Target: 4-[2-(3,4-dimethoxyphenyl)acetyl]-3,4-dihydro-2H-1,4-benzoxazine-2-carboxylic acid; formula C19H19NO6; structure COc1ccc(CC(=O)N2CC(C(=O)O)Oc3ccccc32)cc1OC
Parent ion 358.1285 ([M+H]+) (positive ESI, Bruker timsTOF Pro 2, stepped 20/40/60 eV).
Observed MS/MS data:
90.046 | 2
91.054 | 3
106.065 | 2
107.050 | 12
134.060 | 8
135.044 | 3
151.076 | 100
180.066 | 13
358.129 | 5
CCS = 182.4
